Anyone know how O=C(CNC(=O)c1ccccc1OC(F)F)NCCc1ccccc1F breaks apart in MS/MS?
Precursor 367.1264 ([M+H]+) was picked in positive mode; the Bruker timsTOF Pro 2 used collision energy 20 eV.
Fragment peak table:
123.061:24 140.088:100 171.026:52 180.082:7[C10H11FNO+] 200.053:35 228.047:63[C10H8F2NO3+] 327.114:11[C18H16FN2O3+] 367.129:2[C18H18F3N2O3+]
